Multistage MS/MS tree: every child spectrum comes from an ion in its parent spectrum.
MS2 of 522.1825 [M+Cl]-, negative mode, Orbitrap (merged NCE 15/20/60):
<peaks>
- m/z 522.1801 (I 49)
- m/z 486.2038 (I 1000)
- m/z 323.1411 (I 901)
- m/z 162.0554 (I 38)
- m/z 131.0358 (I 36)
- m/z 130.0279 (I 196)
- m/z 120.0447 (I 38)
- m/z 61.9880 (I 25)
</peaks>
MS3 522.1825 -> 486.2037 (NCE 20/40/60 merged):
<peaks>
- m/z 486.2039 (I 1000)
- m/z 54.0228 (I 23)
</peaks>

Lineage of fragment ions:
C26H26ClFN7O2- -(ClH)-> C26H25FN7O2-
1. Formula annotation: C26H26FN7O2
2. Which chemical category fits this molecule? Organoheterocyclic compounds > Diazinanes > Piperazines
3. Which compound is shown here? Avitinib
4. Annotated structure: C1CN(c2ccc(Nc3nc(Oc4cccc(NC(=O)C=C)c4)c4cc[nH]c4n3)cc2F)CCN1C
